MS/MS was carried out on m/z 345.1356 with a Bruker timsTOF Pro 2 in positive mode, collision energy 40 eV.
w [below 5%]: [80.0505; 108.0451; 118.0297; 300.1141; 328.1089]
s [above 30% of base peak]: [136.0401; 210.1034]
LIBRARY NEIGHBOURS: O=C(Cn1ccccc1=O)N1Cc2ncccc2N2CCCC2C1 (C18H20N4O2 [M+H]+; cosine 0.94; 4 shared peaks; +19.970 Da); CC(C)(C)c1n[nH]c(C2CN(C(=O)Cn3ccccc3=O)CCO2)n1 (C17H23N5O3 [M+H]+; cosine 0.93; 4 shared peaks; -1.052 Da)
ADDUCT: [M+H]+
CANDIDATE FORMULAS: C10H23ClFN6O2P (-2.7 ppm), C20H16N4O2 (+2.9 ppm), C13H25FO7S (-6.3 ppm), C17H20N4O2S (-6.9 ppm), C13H23ClF2N2O4 (-9.1 ppm); 71 CHNOPSFCl formulas within 10 ppm
FORMULA: C20H16N4O2
FRAGMENTS: 210.1034 C13H12N3+; 136.0401 C7H6NO2+
SMILES: Cc1cc(=O)[nH]cc1C(=O)Nc1nc2ccccc2n1-c1ccccc1
